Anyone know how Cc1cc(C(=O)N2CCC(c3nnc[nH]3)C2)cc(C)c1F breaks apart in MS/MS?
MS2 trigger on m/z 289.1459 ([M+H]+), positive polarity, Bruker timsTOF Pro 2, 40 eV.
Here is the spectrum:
strong (>30%): 123.0615 151.0568
medium (5-30%): 103.0550
weak (<5%): 77.0393
